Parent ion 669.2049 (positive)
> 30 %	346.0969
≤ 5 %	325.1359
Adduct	[2M+Na]+
Formula	C18H14FN3O2
Instrument	Bruker timsTOF Pro 2
Collision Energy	60 eV
Ccs	253.5
